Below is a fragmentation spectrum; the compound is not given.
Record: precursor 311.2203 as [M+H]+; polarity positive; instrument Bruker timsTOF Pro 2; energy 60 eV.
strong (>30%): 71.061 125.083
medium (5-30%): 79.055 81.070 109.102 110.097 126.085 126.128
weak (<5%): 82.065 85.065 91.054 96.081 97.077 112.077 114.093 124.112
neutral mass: 310.2117
precursor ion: C14H27N6O2+
fragments: 126.128 C8H16N+, 125.083 C5H9N4+, 124.112 C8H14N+, 110.097 C7H12N+, 109.102 C8H13+, 81.070 C6H9+, 79.055 C6H7+, 71.061 C3H7N2+
formula: C14H26N6O2
rdbe: 5
groups: alcohol; urea; pyrrolidine
smiles: [nH]1c(CNC(=O)N2CCCC2(CO)CCC)nnc1N(C)C
name: N-{[5-(dimethylamino)-4H-1,2,4-triazol-3-yl]methyl}-2-(hydroxymethyl)-2-propylpyrrolidine-1-carboxamide
